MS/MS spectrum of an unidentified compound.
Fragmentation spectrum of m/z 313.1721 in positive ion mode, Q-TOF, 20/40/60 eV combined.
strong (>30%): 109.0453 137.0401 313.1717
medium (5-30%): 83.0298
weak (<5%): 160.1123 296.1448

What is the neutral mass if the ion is [M+H]+? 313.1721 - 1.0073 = 312.1648 Da.
Mass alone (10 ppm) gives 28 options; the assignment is C19H21FN2O, error +3.3 ppm, RDBE 10.
Reading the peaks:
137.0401 C8H6FO+, loss of C11H16N2
109.0453 C7H6F+, loss of C12H16N2O; fluorobenzyl
Fragment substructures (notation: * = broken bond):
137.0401 *C(=O)c1ccc(F)c(C)c1
109.0453 *c1ccc(F)c(C)c1
Solution: 1-[(3R,4R)-1-(4-fluoro-3-methylbenzoyl)-4-phenylpyrrolidin-3-yl]methanamine (C19H21FN2O), SMILES Cc1cc(C(=O)N2CC(CN)C(c3ccccc3)C2)ccc1F.
